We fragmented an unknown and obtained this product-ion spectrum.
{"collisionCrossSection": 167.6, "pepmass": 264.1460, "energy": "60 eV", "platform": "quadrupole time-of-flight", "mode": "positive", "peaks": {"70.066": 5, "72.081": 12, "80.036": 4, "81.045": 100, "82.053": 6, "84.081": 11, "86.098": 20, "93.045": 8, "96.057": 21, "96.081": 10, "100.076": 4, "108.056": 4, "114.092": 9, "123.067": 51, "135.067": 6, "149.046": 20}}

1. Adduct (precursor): [M+H]+
2. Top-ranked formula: C12H17N5O2
3. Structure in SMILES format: C1C(C)OC(c2nc(Cn3cccn3)no2)CN1C
